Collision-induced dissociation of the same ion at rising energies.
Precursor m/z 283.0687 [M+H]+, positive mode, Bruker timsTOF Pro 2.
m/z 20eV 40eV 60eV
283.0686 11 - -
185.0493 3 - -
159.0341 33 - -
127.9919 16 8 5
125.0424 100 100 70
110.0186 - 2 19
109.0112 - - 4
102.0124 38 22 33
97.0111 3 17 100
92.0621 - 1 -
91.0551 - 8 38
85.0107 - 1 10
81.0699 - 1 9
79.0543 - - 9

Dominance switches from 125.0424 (C7H9S+) to 97.0111 (C5H5S+) across the collision energy range.
Note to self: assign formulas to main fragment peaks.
159.0341 C4H7N4OS+; 127.9919 C3H2N3OS+; 125.0424 C7H9S+; 110.0186 C6H6S+; 102.0124 C2H4N3S+; 97.0111 C5H5S+
Composition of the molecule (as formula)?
C11H14N4OS2
Which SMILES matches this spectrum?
Cc1ccc(C(C)N(C)C(=O)Nc2nncs2)s1
